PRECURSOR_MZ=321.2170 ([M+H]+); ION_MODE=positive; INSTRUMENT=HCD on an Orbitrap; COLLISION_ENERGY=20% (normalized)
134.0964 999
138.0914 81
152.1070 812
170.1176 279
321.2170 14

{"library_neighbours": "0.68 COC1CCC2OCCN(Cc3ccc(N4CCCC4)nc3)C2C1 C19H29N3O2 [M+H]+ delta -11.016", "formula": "C18H28N2O3", "precursor_ion": "C18H29N2O3+", "name": "Dap-NE", "smiles": "COC(C1CCCN1)C(C)C(=O)NC(C)C(O)c1ccccc1"}
